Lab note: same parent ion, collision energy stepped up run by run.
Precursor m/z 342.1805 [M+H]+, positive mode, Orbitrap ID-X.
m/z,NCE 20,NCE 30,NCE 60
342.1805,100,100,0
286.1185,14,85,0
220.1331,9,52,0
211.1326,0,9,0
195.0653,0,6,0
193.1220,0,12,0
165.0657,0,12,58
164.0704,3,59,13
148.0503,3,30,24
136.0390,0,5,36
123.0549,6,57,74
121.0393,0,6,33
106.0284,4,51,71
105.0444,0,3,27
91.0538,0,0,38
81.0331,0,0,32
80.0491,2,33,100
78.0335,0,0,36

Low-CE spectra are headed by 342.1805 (C19H24N3O3+); high-CE spectra are headed by 80.0491 (C5H6N+).
{"fragments": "286.1185 C15H16N3O3+, 220.1331 C13H18NO2+, 193.1220 C12H17O2+, 164.0704 C9H10NO2+, 148.0503 C7H6N3O+, 123.0549 C6H7N2O+, 121.0393 C6H5N2O+, 106.0284 C6H4NO+", "formula": "C19H23N3O3", "smiles": "CCCCOc1ccc(C=NNC(=O)c2cccnc2)cc1OCC"}
